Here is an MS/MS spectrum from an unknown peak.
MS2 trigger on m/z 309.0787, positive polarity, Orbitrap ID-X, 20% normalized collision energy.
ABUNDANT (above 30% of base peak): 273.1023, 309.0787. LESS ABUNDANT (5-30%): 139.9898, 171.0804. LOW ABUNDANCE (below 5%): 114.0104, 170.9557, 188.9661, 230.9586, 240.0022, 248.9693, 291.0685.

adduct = [M+H]+
neutral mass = 308.0716
precursor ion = C18H14ClN2O+
neutral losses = H2O (water) to 291.0685, ClH (hydrogen chloride) to 273.1023
formula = C18H13ClN2O
smiles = O=C(Nc1ccc2c3c(cccc13)CC2)c1cccnc1Cl
